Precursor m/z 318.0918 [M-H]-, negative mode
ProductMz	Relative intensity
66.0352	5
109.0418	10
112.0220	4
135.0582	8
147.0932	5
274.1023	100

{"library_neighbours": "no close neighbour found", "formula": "C15H17N3O3S", "fragments": "274.1023 C14H16N3OS-; 147.0932 C9H11N2-; 112.0220 C5H6NS-; 109.0418 C5H5N2O-; 66.0352 C4H4N-", "name": "4-methyl-2-[1-(1H-pyrrole-2-carbonyl)piperidin-4-yl]-1,3-thiazole-5-carboxylic acid", "smiles": "Cc1nc(C2CCN(C(=O)c3ccc[nH]3)CC2)sc1C(=O)O", "instrument": "Bruker timsTOF Pro 2", "collision_energy": "stepped 20/40/60 eV", "ccs": "251.3"}
